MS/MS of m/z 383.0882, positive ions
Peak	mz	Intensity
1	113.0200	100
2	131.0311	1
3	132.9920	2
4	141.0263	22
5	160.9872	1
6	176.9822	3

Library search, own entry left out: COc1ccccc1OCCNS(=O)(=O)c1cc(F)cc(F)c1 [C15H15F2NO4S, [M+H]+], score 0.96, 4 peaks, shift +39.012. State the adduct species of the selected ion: [M+H]+. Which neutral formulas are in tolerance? C11H24ClFN2O5S2 (+2.6 ppm), C17H16F2N2O4S (+2.7 ppm), C13H20Cl2F4N2O2 (-7.5 ppm); 187 CHNOPSFCl formulas within 10 ppm. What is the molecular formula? C17H16F2N2O4S. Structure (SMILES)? O=C(Oc1ccccc1)N1CCN(S(=O)(=O)c2ccc(F)c(F)c2)CC1. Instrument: Bruker timsTOF Pro 2. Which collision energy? 60 eV. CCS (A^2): 183.9.
